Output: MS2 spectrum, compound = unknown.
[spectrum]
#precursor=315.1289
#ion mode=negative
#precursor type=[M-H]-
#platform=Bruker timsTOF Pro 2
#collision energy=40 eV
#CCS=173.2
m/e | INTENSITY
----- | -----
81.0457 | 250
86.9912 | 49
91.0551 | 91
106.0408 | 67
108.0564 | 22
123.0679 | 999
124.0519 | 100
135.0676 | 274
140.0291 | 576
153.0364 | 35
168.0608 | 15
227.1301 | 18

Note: [M-H]- assumed; M = 315.1289 + 1.0073 = 316.1362 Da.
My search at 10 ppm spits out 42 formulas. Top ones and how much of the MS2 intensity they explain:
C16H20N4OS +1.2 ppm, 100%
C14H25N2O2PS -4.0 ppm, 100%
C15H25ClN2OS -4.5 ppm, 100%
C9H17FN10S +6.1 ppm, 100%
Tied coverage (C16H20N4OS / C9H17FN10S). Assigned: C16H20N4OS | +1.2 ppm | RDBE 9
How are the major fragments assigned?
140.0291 C5H6N3S-, loss of C11H13NO
106.0408 C5H4N3-, loss of C11H15NOS
91.0551 C7H7-, loss of C9H12N4OS
86.9912 C3H3OS-, loss of C13H16N4
Explained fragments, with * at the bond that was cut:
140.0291 *Sc1nc(C)cc(N)n1
106.0408 *c1nc(C)cc(N)n1
91.0551 *Cc1ccccc1
86.9912 *SC(C)C(*)=O
Confirmed: Cc1cc(N)nc(SC(C)C(=O)NCCc2ccccc2)n1 (C16H20N4OS).
